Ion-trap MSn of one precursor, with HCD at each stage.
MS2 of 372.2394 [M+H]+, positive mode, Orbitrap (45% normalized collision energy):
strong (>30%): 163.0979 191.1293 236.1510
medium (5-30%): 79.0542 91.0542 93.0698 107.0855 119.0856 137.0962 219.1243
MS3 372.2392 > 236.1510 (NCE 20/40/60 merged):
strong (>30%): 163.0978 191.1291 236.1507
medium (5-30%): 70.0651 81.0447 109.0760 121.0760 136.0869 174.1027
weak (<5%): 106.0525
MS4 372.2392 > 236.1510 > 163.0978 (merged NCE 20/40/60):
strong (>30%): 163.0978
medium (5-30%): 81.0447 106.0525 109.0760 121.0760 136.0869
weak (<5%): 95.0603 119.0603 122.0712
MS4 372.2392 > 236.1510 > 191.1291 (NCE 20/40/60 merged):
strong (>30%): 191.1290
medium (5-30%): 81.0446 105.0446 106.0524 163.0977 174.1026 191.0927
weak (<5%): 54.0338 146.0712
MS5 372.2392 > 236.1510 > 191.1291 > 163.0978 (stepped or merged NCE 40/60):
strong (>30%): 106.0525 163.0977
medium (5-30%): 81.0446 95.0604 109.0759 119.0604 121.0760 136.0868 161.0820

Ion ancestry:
C20H30N5O2+ -(C9H12O)-> C11H18N5O+ -(C3H7NO)-> C8H11N4+
C20H30N5O2+ -(C9H12O)-> C11H18N5O+ -(CH3NO)-> C10H15N4+ -(C2H4)-> C8H11N4+
FORMULA	C20H29N5O2
SMILES	O=C(c1nc(C)c(C)c(N2CCC(N)C2)n1)N1CC=CCC12CCOCC2
